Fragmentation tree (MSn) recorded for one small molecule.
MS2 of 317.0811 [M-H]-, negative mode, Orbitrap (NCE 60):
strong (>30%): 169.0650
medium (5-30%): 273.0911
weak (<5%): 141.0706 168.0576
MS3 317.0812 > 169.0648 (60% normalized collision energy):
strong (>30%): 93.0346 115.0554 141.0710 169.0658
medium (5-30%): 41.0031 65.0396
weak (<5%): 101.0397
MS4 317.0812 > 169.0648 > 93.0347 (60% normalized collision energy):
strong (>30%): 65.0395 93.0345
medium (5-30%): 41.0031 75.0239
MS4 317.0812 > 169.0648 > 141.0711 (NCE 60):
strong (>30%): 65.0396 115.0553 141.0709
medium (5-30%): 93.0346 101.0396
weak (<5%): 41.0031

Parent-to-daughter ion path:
C20H13O4- -(C8H4O3)-> C12H9O- -(C6H4)-> C6H5O-
C20H13O4- -(C8H4O3)-> C12H9O- -(CO)-> C11H9-
Question: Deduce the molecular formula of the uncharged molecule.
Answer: C20H14O4
Question: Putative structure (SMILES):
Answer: O=C(O)c1ccccc1C(=O)c1ccc(O)c(-c2ccccc2)c1
Question: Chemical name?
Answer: Fendizoic acid
